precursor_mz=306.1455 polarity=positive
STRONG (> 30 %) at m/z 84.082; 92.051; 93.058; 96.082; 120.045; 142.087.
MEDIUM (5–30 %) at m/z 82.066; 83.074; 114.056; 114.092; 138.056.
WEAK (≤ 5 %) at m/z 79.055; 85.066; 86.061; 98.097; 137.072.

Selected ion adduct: [M+H]+
Suggest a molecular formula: C15H19N3O4
State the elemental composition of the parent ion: C15H20N3O4+
Seeing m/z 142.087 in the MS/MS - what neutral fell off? C8H8N2O2
Identify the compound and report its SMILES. O=C(O)CN1CCCCC(NC(=O)Cc2cccnc2)C1=O
Instrument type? Bruker timsTOF Pro 2
CE: 60 eV
Collision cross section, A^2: 166.7
